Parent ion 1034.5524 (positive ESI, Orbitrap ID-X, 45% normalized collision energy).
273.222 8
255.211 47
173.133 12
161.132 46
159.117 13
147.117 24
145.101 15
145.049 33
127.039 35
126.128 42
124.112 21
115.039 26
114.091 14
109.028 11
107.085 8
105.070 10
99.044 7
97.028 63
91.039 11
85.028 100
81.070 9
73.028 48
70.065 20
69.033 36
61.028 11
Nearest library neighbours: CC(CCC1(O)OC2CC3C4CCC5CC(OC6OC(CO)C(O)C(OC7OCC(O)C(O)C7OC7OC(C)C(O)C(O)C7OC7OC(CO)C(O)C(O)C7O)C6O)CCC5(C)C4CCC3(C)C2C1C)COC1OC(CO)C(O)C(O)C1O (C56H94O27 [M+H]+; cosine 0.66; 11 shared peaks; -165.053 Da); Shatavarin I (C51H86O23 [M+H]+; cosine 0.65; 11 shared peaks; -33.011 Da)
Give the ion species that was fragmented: [M+H]+
What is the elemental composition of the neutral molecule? C50H83NO21
Determine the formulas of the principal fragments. 97.028 C5H5O2+; 85.028 C4H5O2+; 73.028 C3H5O2+
Class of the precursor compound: Steroidal glycosides
SMILES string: CC1CCC2(NC1)OC1CC3C4CCC5CC(OC6OC(CO)C(OC7OC(CO)C(O)C(OC8OCC(O)C(O)C8O)C7OC7OC(CO)C(O)C(O)C7O)C(O)C6O)CCC5(C)C4CCC3(C)C1C2C
What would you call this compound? Tomatine
